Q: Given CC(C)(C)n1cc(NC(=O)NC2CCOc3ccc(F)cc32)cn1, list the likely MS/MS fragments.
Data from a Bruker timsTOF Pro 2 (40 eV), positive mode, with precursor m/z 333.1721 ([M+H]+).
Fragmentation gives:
# mass/charge	relative abundance	Annotation
110.035	1.00	C4H4N3O+
151.056	0.89	C9H8FO+
123.061	0.31	C8H8F+
127.062	0.15	C4H7N4O+
103.054	0.09	C8H7+
277.109	0.05	C13H14FN4O2+
84.055	0.03	C3H6N3+
82.040	0.02	C3H4N3+
Ion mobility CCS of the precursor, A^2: 186.9
